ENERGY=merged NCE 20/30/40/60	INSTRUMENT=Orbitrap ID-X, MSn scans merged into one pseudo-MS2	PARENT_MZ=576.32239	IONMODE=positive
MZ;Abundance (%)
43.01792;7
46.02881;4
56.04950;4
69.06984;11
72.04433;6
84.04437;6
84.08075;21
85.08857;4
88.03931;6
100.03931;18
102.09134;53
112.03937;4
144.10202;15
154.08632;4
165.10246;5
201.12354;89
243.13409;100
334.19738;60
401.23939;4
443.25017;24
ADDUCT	[M+H]+
NEUTRAL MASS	575.3166
FRAGMENTS	443.25017 C20H35N4O7+, 334.19738 C14H28N3O6+, 243.13409 C11H19N2O4+, 201.12354 C9H17N2O3+, 102.09134 C5H12NO+
FORMULA	C25H45N5O10
SMILES	CC(=O)N(O)CCCCCNC(=O)CCC(=O)N(O)CCCCCNC(=O)CCC(=O)N(O)CCCCC(=O)O
NAME	MFO-1
